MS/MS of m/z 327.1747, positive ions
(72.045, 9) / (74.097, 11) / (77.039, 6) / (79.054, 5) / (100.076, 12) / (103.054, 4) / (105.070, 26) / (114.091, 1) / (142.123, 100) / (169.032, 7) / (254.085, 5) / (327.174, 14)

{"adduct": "[M+H]+", "neutral_mass": "326.1664", "candidate_formulas": "C9H26N8OS2 (+1.0 ppm), C15H31ClO3S (-2.5 ppm), C16H26N2O3S (+3.1 ppm), C10H27N6O2PS (+6.3 ppm); 37 CHNOPSFCl formulas within 10 ppm", "formula": "C16H26N2O3S", "fragments": "254.085 C12H16NO3S+, 169.032 C8H9O2S+, 142.123 C8H16NO+, 105.070 C8H9+, 100.076 C5H10NO+, 77.039 C6H5+, 74.097 C4H12N+, 72.045 C3H6NO+", "smiles": "CCN(CC)C(=O)CCCNS(=O)(=O)c1ccc(C)cc1C", "name": "4-(2,4-dimethylbenzenesulfonamido)-N,N-diethylbutanamide", "instrument": "Bruker timsTOF Pro 2", "collision_energy": "stepped 20/40/60 eV", "ccs": "178.2"}
